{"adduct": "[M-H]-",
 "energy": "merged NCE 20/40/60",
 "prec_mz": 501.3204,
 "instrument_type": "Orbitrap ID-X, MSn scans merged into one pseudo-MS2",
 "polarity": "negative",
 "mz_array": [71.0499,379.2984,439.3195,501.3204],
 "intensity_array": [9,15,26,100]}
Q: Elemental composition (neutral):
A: C30H46O6
Q: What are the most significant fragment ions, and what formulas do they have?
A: 439.3195 C29H43O3-; 379.2984 C27H39O-; 71.0499 C4H7O-
Q: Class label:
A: Lipids and lipid-like molecules > Prenol lipids > Triterpenoids
Q: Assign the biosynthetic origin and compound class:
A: Terpenoids / Triterpenoids / Ursane and Taraxastane triterpenoids
Q: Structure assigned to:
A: Ilexgenin A
Q: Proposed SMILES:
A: OC(=O)C1(C)C(O)CCC2(C)C1CCC1(C)C2CC=C2C3C(C(=O)O)(CCC(C)C3(C)O)CCC21C
